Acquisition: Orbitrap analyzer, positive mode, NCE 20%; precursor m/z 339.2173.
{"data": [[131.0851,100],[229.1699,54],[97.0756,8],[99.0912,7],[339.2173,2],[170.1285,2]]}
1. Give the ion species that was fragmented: [M+H]+
2. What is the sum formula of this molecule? C20H26N4O
3. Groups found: tertiary amine; benzene ring; piperazine
4. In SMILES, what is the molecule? CC(=Cc1ccccc1)CN1CCN(C)C(c2nc(C3CC3)no2)C1
